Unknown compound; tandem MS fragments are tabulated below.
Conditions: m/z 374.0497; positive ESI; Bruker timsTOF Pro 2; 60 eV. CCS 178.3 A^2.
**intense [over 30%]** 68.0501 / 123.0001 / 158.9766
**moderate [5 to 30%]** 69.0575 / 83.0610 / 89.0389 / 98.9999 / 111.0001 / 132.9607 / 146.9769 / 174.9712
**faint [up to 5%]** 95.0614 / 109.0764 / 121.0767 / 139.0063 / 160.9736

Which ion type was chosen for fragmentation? [M+H]+. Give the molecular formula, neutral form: C15H17Cl2N3O2S. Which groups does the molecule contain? sulfonamide, benzene ring, pyrrolidine, pyrazole, aryl chloride. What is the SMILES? n1cc(C)cn1C1CCN(S(=O)(=O)c2c(Cl)ccc(C)c2Cl)C1.
